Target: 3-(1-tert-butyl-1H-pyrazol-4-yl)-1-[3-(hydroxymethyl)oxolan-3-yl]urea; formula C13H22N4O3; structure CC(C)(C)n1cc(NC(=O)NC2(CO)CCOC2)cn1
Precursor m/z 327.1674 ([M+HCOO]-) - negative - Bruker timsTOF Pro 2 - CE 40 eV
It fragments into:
Dominant (>30%) | 142.0509 [C6H8NO3-]
Intermediate (5-30%) | 81.0339 [C5H5O-] 138.1031 [C7H12N3-]
Minor (<5%) | 84.0085 [C3H2NO2-]
CCS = 185.2
